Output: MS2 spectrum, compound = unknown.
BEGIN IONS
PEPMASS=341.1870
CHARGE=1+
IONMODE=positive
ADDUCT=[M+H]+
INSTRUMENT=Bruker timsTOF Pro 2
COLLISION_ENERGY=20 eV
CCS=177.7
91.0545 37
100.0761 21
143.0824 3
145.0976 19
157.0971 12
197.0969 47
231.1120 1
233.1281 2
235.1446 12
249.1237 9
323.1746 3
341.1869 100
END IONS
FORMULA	C20H24N2O3
SMILES	CN1CCOC(C(=O)NCc2ccccc2OCc2ccccc2)C1
